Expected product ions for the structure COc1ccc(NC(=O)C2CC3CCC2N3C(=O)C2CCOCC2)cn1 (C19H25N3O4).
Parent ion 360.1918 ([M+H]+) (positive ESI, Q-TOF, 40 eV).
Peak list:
80.0505:17[C5H6N+] 81.0705:12[C6H9+] 85.0651:7[C5H9O+] 124.0762:100[C7H10NO+] 125.0716:11[C6H9N2O+] 202.0982:4[C11H12N3O+] 230.1292:9[C13H16N3O+] 248.1400:14[C13H18N3O2+]
